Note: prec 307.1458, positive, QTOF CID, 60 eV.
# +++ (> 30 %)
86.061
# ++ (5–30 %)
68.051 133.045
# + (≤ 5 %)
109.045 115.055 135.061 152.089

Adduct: [M+H]+
Formula: C16H19FN2O3
Smiles: CC(=O)N1CC(O)CC1C(=O)NC1(c2ccccc2F)CC1
